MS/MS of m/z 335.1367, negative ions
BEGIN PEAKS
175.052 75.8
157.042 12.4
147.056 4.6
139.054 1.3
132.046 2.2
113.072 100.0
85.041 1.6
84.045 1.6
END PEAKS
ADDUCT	[M+HCOO]-
NEUTRAL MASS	290.1379
FORMULA	C14H18N4O3
NAME	N-[(3-carbamoylphenyl)methyl]-5-oxo-1,4-diazepane-1-carboxamide
SMILES	NC(=O)c1cccc(CNC(=O)N2CCNC(=O)CC2)c1
INSTRUMENT	Bruker timsTOF Pro 2
COLLISION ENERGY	40 eV
CCS	175.1
